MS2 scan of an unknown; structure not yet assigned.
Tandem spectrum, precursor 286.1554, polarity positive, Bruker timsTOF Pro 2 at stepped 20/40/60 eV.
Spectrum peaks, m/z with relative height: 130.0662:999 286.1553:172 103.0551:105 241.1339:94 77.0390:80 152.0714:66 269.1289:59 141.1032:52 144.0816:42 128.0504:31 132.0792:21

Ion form [M+H]+; neutral M computed as 286.1554 - 1.0073 = 285.1481.
Candidates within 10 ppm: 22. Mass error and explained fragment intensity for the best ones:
C7H21FN7O2P +1.0 ppm, 93%
C9H19N9S -1.0 ppm, 88%
C16H19N3O2 +1.4 ppm, 99%
C9H16FN9O +6.8 ppm, 97%
Candidate C16H19N3O2 preferred (+1.4 ppm, RDBE 9); candidates such as C9H16FN9O achieve the same coverage only with more heteroatom kinds.
Top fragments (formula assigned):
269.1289 C16H17N2O2+, loss of ammonia (H3N)
241.1339 C15H17N2O+, loss of formamide (or NH3 + CO) (CH3NO)
152.0714 C8H10NO2+, loss of C8H10N2
141.1032 C7H13N2O+, loss of C9H7NO
130.0662 C9H8N+, loss of C7H12N2O2
128.0504 C9H6N+, loss of C7H14N2O2
77.0390 C6H5+, loss of C10H15N3O2; phenyl
Interpreted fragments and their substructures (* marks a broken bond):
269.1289 *C(=O)C1CCCN(C(=O)Cn2ccc3ccccc32)C1
241.1339 *C1CCCN(C(=O)Cn2ccc3ccccc32)C1
152.0714 *CC(=O)N1CCCC(C(*)=O)C1
130.0662 *Cn1ccc2ccccc21
Identified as n1(CC(=O)N2CCCC(C(N)=O)C2)ccc2ccccc21 (molecular formula C16H19N3O2).
